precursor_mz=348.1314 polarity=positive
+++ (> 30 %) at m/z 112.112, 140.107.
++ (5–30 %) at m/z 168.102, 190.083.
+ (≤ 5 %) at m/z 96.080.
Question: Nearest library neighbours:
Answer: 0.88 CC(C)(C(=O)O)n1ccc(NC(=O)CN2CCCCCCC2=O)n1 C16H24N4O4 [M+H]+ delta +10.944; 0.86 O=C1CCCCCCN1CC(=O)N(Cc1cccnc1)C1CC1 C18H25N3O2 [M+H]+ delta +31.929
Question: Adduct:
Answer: [M+Na]+
Question: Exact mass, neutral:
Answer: 325.1426
Question: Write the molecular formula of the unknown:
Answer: C18H19N3O3
Question: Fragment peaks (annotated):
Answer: 140.107 C8H14NO+; 112.112 C7H14N+; 96.080 C6H10N+
Question: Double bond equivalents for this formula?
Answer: 11
Question: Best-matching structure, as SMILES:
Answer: O=C1CCCCCCN1Cc1nc(-c2cc3ccccc3o2)no1
Question: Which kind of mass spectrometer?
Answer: Bruker timsTOF Pro 2
Question: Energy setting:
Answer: 40 eV
Question: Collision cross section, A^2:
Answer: 183.4
